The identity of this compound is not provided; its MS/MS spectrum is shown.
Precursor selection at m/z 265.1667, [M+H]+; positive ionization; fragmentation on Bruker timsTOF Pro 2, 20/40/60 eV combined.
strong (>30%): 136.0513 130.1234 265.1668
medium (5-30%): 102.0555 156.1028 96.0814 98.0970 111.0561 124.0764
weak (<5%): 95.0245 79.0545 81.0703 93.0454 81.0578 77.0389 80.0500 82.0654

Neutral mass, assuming [M+H]+: 265.1667 - 1.0073 = 264.1594 Da.
Accurate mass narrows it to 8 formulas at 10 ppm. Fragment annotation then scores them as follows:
C10H21FN4O3 -1.3 ppm, 96%
C13H20N4O2 +3.0 ppm, 100%
C11H25N2O3P -3.2 ppm, 90%
C12H25ClN2O2 -3.9 ppm, 78%
Selected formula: C13H20N4O2 (error +3.0 ppm, RDBE 6).
Explaining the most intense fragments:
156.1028 C8H14NO2+, loss of C5H7N3
136.0513 C6H6N3O+, loss of C7H15NO
130.1234 C7H16NO+, loss of C6H5N3O
98.0970 C6H12N+, loss of C7H9N3O2
96.0814 C6H10N+, loss of C7H11N3O2
Rough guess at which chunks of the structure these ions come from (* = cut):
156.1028 *C(=O)N1CCCC(COC)C1
136.0513 *C(=O)Nc1ccnc(C)n1
130.1234 *N1CCCC(COC)C1
98.0970 *CC1CCCN(*)C1
Note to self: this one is COCC1CCCN(C(=O)Nc2ccnc(C)n2)C1, C13H20N4O2.
